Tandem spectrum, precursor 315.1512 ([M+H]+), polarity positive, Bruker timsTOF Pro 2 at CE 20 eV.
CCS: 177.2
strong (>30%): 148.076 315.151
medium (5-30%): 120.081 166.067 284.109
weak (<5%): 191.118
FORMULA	C18H19FN2O2
GROUPS	amide; tertiary amine; benzene ring; aryl fluoride
SMILES	CNC(=O)c1ccc(CN2CCOc3cccc(F)c3C2)cc1
